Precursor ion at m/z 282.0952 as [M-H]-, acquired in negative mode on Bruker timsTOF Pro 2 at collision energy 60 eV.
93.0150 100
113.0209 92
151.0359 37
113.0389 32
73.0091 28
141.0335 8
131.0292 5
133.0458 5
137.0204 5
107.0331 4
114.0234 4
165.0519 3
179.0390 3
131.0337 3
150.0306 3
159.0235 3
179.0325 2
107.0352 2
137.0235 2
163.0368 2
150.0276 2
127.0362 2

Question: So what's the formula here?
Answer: C14H15F2NO3
Question: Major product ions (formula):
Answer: 151.0359 C9H5F2-; 141.0335 C10H5O-; 137.0204 C8H3F2-; 133.0458 C9H6F-; 131.0292 C9H4F-; 113.0389 C9H5-; 113.0209 C6H3F2-; 93.0150 C6H2F-
Question: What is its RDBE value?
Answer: 7
Question: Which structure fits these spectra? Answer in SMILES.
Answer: CCN(CC(=O)O)C(=O)C1CC1c1ccc(F)c(F)c1
Question: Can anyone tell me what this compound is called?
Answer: 2-{1-[2-(3,4-difluorophenyl)cyclopropyl]-N-ethylformamido}acetic acid
